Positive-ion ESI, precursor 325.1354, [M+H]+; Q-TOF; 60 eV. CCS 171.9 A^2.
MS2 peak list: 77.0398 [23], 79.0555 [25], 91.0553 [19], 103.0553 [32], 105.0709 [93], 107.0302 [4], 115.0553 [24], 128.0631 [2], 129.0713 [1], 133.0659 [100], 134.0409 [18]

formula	C19H17FN2O2
smiles	N#Cc1ccc(F)c(CNC(=O)CC2OCCc3ccccc32)c1
